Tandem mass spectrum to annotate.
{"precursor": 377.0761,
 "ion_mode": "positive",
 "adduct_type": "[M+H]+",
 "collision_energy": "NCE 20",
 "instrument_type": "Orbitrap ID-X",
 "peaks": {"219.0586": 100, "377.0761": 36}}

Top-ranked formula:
C18H14F2N2O3S
Write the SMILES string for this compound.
COc1cccc2sc(N3CC(OC(=O)c4c(F)cccc4F)C3)nc12
